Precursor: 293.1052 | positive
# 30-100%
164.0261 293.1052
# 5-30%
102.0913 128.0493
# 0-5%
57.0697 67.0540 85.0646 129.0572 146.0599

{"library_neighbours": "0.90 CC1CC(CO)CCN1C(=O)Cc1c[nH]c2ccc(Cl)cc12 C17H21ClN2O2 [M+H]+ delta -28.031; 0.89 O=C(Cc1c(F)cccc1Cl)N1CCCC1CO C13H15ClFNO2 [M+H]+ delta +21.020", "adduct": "[M+H]+", "formula": "C15H17ClN2O2", "diagnostic_ions": "57.0697 = butyl cation", "smiles": "O=C(Cc1c[nH]c2cc(Cl)ccc12)NCC1CCOC1", "instrument": "Orbitrap ID-X", "collision_energy": "stepped or merged NCE 20/30/60"}
